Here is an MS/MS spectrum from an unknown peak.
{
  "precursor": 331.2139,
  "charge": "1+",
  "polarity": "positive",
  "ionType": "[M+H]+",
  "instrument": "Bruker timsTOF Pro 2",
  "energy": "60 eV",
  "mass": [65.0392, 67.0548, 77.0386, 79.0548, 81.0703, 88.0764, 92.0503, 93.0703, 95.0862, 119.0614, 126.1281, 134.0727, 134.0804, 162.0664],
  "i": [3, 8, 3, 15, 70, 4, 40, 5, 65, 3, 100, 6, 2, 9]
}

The [M+H]+ assignment implies a neutral mass of 331.2139 - 1.0073 = 330.2066 Da.
Formula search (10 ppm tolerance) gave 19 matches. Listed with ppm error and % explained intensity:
C11H26N10S +1.1 ppm, 97%
C18H26N4O2 +3.2 ppm, 100%
C13H24F2N8 -7.8 ppm, 97%
On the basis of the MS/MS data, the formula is C18H26N4O2 (+3.2 ppm; 8 rings and double bonds).
Reading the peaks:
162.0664 C8H8N3O+, loss of C10H19NO
134.0727 C7H8N3+, loss of C11H19NO2
126.1281 C8H16N+, loss of C10H11N3O2
95.0862 C7H11+, loss of C11H16N4O2
93.0703 C7H9+, loss of C11H18N4O2
92.0503 C6H6N+, loss of C12H21N3O2
81.0703 C6H9+, loss of C12H18N4O2
79.0548 C6H7+, loss of C12H20N4O2
67.0548 C5H7+, loss of C13H20N4O2
Identified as Cc1ccnc(-c2noc(CNC(CCO)C3CCCCC3)n2)c1 (molecular formula C18H26N4O2).
